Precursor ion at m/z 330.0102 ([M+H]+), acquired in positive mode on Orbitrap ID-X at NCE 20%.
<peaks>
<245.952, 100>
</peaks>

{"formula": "C11H12IN3O", "groups": "pyridine, pyrazole", "smiles": "Ic1nn(C2CCCCO2)c2cccnc12"}
